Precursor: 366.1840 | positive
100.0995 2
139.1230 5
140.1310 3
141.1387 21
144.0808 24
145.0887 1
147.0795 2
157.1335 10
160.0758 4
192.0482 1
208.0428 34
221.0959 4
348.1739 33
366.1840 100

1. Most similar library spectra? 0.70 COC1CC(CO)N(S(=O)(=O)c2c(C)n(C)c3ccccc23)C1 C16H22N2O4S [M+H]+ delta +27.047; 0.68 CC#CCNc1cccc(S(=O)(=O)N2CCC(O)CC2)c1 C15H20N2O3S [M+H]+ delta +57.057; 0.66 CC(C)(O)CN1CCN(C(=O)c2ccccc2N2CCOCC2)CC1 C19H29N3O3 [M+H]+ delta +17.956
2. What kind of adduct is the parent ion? [M+H]+
3. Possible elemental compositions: C18H27N3O3S (-1.6 ppm), C13H27F4N3O2S (+2.0 ppm), C26H23NO (-3.4 ppm); 26 CHNOPSFCl formulas within 5 ppm
4. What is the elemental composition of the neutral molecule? C18H27N3O3S
5. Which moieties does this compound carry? alcohol; tertiary amine; sulfonamide; benzene ring; indole; piperazine
6. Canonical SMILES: Cc1c(S(=O)(=O)N2CCN(CC(C)(C)O)CC2)c2ccccc2n1C
7. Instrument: Orbitrap ID-X
8. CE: 20% (normalized)
